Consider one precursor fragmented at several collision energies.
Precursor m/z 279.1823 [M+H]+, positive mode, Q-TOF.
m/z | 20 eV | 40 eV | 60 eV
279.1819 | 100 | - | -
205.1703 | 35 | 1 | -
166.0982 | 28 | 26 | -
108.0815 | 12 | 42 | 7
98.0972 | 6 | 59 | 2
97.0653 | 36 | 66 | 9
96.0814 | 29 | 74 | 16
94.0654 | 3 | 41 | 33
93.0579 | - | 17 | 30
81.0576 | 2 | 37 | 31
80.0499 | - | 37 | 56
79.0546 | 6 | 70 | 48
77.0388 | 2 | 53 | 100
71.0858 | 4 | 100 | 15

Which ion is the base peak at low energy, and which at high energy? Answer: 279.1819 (C14H23N4O2+) and 77.0388 (C6H5+), respectively.
Q: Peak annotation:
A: 166.0982 C8H12N3O+; 108.0815 C7H10N+; 98.0972 C6H12N+; 97.0653 C6H9O+; 96.0814 C6H10N+; 94.0654 C6H8N+; 93.0579 C6H7N+; 81.0576 C5H7N+
Q: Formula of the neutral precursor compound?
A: C14H22N4O2
Q: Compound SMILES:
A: C=CC1OCCC1NC(=O)c1cn(CCC(C)C)nn1
